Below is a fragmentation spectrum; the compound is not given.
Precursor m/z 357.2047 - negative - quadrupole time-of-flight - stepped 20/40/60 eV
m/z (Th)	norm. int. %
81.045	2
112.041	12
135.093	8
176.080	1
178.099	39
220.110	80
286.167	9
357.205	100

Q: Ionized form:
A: [M-H]-
Q: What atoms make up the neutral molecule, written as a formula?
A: C18H26N6O2
Q: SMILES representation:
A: CCN1C(=O)CCC(C(=O)NCc2cn(C)nc2C)C1c1ccnn1C
